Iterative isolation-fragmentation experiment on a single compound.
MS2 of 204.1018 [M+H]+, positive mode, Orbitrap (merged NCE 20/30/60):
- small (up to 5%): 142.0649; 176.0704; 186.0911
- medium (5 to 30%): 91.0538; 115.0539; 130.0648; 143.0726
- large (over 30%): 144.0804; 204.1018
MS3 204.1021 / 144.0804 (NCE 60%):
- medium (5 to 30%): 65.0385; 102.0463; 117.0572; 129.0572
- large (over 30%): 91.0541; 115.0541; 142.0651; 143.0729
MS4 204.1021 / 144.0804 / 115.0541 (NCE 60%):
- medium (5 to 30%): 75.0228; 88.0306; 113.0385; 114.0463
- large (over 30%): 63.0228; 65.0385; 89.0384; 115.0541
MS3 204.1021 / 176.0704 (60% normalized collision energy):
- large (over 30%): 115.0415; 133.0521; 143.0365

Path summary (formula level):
C12H14NO2+, minus C2H4O2 gives C10H10N+, minus CH3N gives C9H7+
C12H14NO2+, minus C2H4 gives C10H10NO2+
Q: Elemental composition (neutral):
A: C12H13NO2
Q: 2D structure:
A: Cc1ccc2c(ccn2CCC(=O)O)c1
